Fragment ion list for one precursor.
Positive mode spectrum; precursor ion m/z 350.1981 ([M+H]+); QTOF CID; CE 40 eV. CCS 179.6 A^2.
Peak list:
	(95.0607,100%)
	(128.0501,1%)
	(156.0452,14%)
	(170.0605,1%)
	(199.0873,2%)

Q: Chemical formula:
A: C20H23N5O
Q: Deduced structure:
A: n1(C)cc(CN2CCCN(C(=O)c3cccc4cccnc34)CC2)cn1
